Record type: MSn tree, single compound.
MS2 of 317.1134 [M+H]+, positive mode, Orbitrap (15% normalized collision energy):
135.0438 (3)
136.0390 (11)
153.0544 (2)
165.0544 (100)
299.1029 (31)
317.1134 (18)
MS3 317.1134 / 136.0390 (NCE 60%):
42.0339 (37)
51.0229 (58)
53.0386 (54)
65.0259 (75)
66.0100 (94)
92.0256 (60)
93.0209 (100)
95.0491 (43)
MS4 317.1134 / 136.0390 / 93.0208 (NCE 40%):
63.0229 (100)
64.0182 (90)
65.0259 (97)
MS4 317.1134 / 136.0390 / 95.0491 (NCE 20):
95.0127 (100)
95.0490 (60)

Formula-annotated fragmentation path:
C16H17N2O5+, minus C9H11NO3 gives C7H6NO2+, minus C2H3O gives C5H3NO+
{"formula": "C16H16N2O5", "smiles": "COc1ccc(C(=O)NCc2ccc(OC)c(C(=O)O)c2)cn1"}
